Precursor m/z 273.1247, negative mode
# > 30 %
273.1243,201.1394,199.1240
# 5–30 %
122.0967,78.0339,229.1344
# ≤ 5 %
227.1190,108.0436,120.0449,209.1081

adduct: [M-H]-
formula: C15H18N2O3
precursor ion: C15H17N2O3-
groups: carboxylic acid; amide; pyridine; pyrrolidine
smiles: O=C(O)C1CC2CCCCC2N1C(=O)c1ccccn1
instrument: Bruker timsTOF Pro 2
collision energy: 20/40/60 eV combined
ccs: 176.7
